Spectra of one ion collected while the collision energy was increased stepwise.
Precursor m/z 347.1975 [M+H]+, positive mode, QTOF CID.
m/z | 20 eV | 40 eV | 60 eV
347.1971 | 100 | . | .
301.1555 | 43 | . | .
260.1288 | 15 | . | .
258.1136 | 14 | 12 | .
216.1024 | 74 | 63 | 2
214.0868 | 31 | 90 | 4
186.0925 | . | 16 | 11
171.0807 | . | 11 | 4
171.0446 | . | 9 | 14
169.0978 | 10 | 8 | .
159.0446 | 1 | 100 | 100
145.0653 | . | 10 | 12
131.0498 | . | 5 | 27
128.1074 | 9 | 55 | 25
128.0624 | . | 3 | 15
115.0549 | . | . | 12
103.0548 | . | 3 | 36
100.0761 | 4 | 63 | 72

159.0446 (C10H7O2+) becomes the base peak at high energy, while 347.1971 (C19H27N2O4+) holds that role at low energy.
{"fragments": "301.1555 C17H21N2O3+; 260.1288 C15H18NO3+; 258.1136 C15H16NO3+; 216.1024 C13H14NO2+; 214.0868 C13H12NO2+; 186.0925 C12H12NO+; 171.0446 C11H7O2+; 159.0446 C10H7O2+", "formula": "C19H26N2O4", "name": "3-(ethoxymethyl)-N-[1-(morpholin-4-yl)propan-2-yl]-1-benzofuran-2-carboxamide", "smiles": "CCOCc1c(C(=O)NC(C)CN2CCOCC2)oc2ccccc12"}
